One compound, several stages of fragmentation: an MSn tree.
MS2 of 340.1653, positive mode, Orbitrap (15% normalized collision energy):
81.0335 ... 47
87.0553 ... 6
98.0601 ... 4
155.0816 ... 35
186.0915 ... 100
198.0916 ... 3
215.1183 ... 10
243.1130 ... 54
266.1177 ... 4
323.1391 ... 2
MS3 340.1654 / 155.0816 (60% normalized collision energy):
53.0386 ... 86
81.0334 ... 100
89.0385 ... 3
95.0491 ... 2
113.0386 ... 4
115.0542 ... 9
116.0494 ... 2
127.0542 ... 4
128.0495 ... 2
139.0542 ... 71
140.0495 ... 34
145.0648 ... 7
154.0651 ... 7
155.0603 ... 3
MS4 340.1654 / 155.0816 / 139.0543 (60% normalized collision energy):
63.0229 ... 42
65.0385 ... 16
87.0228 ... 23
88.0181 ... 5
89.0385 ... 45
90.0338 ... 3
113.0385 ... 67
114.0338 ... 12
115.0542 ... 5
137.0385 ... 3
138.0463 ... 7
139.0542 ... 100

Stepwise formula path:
C19H22N3O3+, minus C12H11NO gives C7H11N2O2+
ADDUCT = [M+H]+
FORMULA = C19H21N3O3
SMILES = c1cccc2c(CCCC(=O)NCC(=O)NCc3ccco3)c[nH]c12
